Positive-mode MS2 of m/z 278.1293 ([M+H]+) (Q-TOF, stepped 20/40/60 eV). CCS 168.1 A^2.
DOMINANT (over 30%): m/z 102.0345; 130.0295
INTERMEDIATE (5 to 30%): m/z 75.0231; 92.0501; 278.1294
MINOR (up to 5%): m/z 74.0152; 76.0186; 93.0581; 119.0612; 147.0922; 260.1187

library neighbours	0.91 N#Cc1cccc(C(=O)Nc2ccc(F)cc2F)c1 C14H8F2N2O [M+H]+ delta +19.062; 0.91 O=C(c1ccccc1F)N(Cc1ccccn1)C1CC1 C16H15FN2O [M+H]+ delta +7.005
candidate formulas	C17H15N3O (+1.8 ppm), C15H20NO2P (-4.1 ppm), C9H19N5O3S (+4.2 ppm); 18 CHNOPSFCl formulas within 10 ppm
formula	C17H15N3O
groups	amide, nitrile, benzene ring, pyridine
smiles	N#Cc1cccc(C(=O)N(Cc2ccccn2)C2CC2)c1
